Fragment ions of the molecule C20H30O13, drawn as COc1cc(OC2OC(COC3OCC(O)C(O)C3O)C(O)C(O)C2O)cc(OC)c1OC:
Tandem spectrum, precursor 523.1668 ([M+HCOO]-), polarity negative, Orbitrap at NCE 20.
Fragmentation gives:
mz,intensity
89.0243,134
125.0244,115
131.0350,52
149.0455,86
191.0558,58
233.0659,139
293.0865,999
477.1595,53
